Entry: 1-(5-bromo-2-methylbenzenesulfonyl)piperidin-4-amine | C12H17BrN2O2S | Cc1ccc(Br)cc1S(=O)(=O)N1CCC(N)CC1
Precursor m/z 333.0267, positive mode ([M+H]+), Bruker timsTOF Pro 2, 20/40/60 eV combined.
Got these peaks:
82.0650;31 C5H8N+
89.0388;153 C7H5+
90.0464;158 C7H6+
168.9651;999 C7H6Br+
182.9812;22
196.9715;62
232.9271;237 C7H6BrO2S+
261.9537;445 C8H9BrNO2S+
316.0011;662 C12H15BrNO2S+
333.0270;408 C12H18BrN2O2S+
